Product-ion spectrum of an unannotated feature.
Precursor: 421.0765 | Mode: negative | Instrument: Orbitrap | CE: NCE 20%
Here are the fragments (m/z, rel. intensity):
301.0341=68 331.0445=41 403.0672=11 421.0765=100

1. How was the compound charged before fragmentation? [M-H]-
2. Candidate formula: C19H18O11
3. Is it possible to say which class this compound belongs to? Benzopyrans / 1-benzopyrans
4. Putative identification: Mangiferin
5. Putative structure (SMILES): O=c1c2cc(O)c(O)cc2oc2cc(O)c(C3OC(CO)C(O)C(O)C3O)c(O)c12
